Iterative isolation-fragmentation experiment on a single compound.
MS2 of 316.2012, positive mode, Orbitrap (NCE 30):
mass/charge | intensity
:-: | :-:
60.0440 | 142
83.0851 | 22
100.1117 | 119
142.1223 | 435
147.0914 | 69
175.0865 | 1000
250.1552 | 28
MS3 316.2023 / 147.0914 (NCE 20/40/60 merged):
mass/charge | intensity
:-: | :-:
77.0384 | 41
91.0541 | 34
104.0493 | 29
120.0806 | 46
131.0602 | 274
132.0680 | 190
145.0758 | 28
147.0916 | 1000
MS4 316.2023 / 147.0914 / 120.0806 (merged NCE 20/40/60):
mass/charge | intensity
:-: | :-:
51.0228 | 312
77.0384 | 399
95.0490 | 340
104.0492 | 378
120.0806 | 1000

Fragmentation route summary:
C18H26N3O2+, minus C9H15NO2 gives C9H11N2+, minus CHN gives C8H10N+
What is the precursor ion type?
[M+H]+
Assigned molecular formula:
C18H25N3O2
Identify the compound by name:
N-cyclohexyl-2-(6,7-dimethyl-3-oxo-1,2,3,4-tetrahydroquinoxalin-2-yl)acetamide
Tentative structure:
Cc1cc2c(cc1C)NC(CC(=O)NC1CCCCC1)C(=O)N2
